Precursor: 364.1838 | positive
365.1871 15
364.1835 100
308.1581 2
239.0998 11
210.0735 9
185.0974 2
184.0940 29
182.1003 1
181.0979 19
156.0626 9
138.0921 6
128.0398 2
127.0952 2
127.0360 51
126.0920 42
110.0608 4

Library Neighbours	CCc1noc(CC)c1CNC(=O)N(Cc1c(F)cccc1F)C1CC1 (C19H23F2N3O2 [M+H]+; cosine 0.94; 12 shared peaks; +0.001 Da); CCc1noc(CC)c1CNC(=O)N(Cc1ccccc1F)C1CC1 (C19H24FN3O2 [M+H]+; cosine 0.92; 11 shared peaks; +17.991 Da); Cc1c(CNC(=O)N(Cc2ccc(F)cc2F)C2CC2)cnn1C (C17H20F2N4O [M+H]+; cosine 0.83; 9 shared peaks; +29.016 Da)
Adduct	[M+H]+
Neutral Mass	363.1758
Formula	C19H23F2N3O2
Precursor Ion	C19H24F2N3O2+
Groups	urea; benzene ring; aryl fluoride
Smiles	C(c1ccc(F)cc1F)N(C(=O)NCc1c(CC)noc1CC)C1CC1
Instrument	Bruker timsTOF Pro 2
Collision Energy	20 eV
Ccs	184.0
